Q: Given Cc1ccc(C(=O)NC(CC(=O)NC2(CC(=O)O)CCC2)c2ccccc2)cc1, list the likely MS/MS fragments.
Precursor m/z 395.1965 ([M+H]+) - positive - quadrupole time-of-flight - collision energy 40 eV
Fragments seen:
# dominant (above 30% of base peak)
119.0496,131.0496
# intermediate (5-30%)
71.0492,91.0544,103.0547,105.0700,113.0602,136.0764,224.1079
# minor (below 5%)
95.0495,106.0667
